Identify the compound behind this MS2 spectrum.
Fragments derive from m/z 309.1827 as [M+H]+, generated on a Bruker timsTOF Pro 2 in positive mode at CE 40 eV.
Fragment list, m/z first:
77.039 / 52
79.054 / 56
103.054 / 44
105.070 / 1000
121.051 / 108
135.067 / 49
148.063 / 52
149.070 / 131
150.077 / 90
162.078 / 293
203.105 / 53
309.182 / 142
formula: C17H20N6
smiles: c1cccc(C)c1CN1CCN(c2ncnc3[nH]ncc23)CC1
